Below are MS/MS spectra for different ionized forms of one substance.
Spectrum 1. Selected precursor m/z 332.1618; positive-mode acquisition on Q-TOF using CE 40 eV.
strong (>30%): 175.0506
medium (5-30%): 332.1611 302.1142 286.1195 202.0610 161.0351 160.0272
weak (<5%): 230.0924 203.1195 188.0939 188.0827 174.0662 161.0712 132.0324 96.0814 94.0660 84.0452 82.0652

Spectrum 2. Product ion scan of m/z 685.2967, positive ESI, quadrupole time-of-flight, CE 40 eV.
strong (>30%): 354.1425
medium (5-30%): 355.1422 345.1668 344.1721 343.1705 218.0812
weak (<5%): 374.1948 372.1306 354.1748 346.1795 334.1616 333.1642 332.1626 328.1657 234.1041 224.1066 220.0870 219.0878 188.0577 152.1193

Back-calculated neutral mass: 331.1545 from 332.1618 as [M+H]+; 331.1537 from 685.2967 as [2M+Na]+.
Formula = C17H21N3O4
Fragments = from the [M+H]+ precursor, 302.1142 C15H16N3O4+; 286.1195 C15H16N3O3+; 175.0506 C9H7N2O2+; 161.0351 C8H5N2O2+; 160.0272 C8H4N2O2+
Smiles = COc1cccn2ncc(C(=O)N3CC(C)(C)OC4COCC43)c12
